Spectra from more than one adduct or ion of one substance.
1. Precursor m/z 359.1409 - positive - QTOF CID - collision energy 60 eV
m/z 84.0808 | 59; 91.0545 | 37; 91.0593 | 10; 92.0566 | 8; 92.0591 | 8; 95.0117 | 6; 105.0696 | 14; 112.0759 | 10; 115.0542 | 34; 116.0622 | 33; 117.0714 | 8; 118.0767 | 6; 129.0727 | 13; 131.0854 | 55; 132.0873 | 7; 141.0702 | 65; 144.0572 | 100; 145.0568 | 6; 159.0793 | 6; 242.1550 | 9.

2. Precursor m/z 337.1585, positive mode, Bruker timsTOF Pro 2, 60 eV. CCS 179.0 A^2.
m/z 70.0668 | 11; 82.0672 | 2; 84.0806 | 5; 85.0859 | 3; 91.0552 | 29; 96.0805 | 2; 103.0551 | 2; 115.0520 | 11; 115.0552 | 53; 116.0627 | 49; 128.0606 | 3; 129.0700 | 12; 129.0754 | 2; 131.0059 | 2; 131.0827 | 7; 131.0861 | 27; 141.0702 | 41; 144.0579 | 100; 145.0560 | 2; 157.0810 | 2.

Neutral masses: 336.1517 from 359.1409 as [M+Na]+, 336.1512 from 337.1585 as [M+H]+.
1. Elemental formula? C17H24N2O3S
2. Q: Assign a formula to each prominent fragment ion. from the [M+Na]+ precursor, 144.0572 C10H8O+, 141.0702 C11H9+, 131.0854 C10H11+, 91.0545 C7H7+, 84.0808 C5H10N+
3. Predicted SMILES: c1(C)ccccc1C1CC1C(=O)N1CCCC1CS(=O)(=O)NC
